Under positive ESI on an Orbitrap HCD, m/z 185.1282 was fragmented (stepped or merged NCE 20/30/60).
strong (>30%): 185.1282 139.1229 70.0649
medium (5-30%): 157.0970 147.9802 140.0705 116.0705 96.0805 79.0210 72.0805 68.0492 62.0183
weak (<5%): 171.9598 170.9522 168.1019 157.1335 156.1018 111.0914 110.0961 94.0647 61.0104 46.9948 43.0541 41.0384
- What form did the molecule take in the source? [M+H]+
- Formulas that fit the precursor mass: C9H16N2O2 (-1.4 ppm)
- From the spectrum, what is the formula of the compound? C9H16N2O2
- Which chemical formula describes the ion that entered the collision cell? C9H17N2O2+
- Peak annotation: 157.0970 C7H13N2O2+, 140.0705 C7H10NO2+, 139.1229 C8H15N2+, 70.0649 C4H8N+, 68.0492 C4H6N+
- Characteristic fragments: 70.0649 = pyrrolinium (proline/pyrrolidine immonium)
- Enter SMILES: O=C(O)C1CCCN1C1CCNC1
- So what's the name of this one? 1-(pyrrolidin-3-yl)pyrrolidine-2-carboxylic acid
